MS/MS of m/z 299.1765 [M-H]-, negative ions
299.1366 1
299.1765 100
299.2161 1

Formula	C18H24N2O2
Precursor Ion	C18H23N2O2-
Instrument	Orbitrap ID-X
Collision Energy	NCE 20%
